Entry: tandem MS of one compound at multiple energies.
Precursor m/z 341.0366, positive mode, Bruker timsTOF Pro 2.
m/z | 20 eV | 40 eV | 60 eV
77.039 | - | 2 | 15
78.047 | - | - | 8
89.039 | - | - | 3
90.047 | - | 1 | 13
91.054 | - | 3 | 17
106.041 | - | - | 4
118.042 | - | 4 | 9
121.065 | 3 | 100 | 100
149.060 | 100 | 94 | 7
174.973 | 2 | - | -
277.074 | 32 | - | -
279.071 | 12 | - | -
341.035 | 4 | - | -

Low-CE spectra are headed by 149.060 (C9H9O2+); high-CE spectra are headed by 121.065 (C8H9O+).
- Precursor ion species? [M+H]+
- What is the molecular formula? C14H13ClN2O4S
- Suggested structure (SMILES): COC(=O)c1ccc(CS(=O)(=O)Nc2ncccc2Cl)cc1
